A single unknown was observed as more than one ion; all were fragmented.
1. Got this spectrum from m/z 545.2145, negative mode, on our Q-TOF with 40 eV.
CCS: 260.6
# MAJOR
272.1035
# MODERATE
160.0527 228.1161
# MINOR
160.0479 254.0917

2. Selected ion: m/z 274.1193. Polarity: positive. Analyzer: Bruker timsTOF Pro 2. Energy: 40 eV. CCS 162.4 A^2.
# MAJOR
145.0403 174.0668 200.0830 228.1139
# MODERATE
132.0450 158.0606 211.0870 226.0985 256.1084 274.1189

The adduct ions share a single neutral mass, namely 273.1109 from 545.2145 as [2M-H]-; 273.1120 from 274.1193 as [M+H]+.
formula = C14H15N3O3
fragments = from the [M+H]+ precursor, 256.1084 C14H14N3O2+, 228.1139 C13H14N3O+, 200.0830 C11H10N3O+, 174.0668 C9H8N3O+, 145.0403 C8H5N2O+
smiles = O=C(O)C1CCN(c2nc3ccccc3c(=O)[nH]2)CC1
